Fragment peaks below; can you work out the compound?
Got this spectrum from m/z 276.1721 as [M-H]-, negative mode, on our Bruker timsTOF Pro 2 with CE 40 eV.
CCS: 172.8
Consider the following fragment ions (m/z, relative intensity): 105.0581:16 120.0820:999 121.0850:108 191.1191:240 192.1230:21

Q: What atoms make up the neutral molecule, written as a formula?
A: C15H23N3O2
Q: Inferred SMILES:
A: CCc1cccc(NC(=O)CN(C)CCC(=O)NC)c1
